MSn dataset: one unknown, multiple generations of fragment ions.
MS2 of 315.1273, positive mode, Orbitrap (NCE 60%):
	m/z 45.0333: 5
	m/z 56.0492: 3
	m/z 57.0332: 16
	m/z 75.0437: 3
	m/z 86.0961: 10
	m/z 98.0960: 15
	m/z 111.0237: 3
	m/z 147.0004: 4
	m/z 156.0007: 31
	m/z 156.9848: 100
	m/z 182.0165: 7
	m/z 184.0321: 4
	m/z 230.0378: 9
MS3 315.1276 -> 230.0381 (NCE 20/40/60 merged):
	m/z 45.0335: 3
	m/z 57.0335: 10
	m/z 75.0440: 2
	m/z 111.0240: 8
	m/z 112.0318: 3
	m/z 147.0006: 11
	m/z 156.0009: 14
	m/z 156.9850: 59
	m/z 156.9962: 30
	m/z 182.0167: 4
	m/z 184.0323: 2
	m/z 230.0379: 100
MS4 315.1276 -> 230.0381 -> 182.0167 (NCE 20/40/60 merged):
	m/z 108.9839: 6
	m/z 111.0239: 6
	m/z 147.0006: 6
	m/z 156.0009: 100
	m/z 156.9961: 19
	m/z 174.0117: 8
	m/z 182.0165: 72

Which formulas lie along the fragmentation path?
C15H21ClFN2O2+ -(C5H11N)-> C10H10ClFNO2+ -(CH4O2)-> C9H6ClFN+
ADDUCT: [M+H]+
FORMULA: C15H20ClFN2O2
SMILES: O=C(NC(CO)CN1CCCCC1)c1cc(F)cc(Cl)c1
